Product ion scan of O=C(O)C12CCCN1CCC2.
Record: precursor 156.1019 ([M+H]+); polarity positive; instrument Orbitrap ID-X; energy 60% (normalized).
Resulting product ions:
<peak mz="110.0960" i="100"/> C7H12N+
<peak mz="108.0804" i="8"/> C7H10N+
<peak mz="82.0648" i="6"/> C5H8N+
<peak mz="68.0491" i="4"/> C4H6N+
<peak mz="80.0491" i="2"/> C5H6N+
